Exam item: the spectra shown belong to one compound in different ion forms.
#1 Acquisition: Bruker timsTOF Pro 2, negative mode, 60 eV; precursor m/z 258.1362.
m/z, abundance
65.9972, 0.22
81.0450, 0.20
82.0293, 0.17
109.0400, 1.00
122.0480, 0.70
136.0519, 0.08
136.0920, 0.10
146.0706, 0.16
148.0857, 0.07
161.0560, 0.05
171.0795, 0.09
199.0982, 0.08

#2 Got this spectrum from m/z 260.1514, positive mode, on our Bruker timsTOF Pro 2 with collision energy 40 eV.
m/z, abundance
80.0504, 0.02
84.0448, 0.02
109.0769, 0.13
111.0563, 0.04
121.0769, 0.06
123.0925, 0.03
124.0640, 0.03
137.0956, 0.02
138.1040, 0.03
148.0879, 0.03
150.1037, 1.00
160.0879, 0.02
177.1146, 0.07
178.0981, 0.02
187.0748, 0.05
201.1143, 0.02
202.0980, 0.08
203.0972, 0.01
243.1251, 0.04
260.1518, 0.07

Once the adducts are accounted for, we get 259.1435 from 258.1362 as [M-H]-; 259.1441 from 260.1514 as [M+H]+.
Formula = C13H17N5O
Fragments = from the [M-H]- precursor, 136.0519 C6H6N3O-, 109.0400 C5H5N2O-, 81.0450 C4H5N2-
Smiles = Cc1cc(=O)[nH]c(CNc2nc(C)nc(C)c2C)n1
